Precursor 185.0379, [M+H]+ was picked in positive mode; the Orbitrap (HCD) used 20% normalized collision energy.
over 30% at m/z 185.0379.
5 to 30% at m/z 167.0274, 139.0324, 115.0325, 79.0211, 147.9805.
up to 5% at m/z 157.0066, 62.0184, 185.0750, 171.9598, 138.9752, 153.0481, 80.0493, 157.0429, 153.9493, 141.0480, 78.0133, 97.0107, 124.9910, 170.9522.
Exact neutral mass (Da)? 184.0306
Write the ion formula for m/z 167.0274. C7H7N2OS+
What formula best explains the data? C7H8N2O2S
What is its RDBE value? 5
Substructures: carboxylic acid, thiazole
Give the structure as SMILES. Nc1nc(C2CC2)c(C(=O)O)s1
